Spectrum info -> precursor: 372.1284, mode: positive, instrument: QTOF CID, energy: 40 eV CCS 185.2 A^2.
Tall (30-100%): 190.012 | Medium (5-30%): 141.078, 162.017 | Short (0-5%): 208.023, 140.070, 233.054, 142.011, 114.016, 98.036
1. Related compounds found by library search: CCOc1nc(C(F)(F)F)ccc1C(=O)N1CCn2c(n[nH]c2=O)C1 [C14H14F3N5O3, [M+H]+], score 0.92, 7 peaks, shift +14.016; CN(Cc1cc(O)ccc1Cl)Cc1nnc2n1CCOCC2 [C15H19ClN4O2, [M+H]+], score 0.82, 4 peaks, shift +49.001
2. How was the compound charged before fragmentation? [M+H]+
3. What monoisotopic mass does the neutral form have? 371.1205
4. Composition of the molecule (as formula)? C15H16F3N5O3
5. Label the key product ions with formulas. 190.012 C7H3F3NO2+; 162.017 C6H3F3NO+
6. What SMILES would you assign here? CC(C)Oc1nc(C(F)(F)F)ccc1C(=O)N1CCn2c(n[nH]c2=O)C1
